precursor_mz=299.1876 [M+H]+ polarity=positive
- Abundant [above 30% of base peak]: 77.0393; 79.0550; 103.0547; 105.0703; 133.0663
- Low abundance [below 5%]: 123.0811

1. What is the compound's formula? C17H22N4O
2. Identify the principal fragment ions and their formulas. 133.0663 C9H9O+, 105.0703 C8H9+, 103.0547 C8H7+, 79.0550 C6H7+, 77.0393 C6H5+
3. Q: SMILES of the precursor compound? CCc1ccc(C(=O)N2CCCC(c3nncn3C)C2)cc1
4. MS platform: Bruker timsTOF Pro 2
5. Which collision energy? 60 eV
6. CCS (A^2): 172.9
